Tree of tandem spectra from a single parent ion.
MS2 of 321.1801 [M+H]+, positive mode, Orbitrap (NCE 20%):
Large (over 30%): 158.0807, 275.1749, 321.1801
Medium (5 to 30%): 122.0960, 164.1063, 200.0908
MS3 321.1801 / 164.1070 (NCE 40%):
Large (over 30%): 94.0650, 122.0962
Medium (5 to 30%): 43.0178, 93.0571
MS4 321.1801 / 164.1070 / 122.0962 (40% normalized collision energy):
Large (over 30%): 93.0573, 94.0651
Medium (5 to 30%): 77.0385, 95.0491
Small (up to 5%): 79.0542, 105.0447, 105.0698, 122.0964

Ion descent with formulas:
C17H25N2O4+, minus C7H11NO3 gives C10H14NO+, minus C2H2O gives C8H12N+
formula	C17H24N2O4
smiles	CCc1ccccc1NC(=O)CC(NCC1CCCO1)C(=O)O
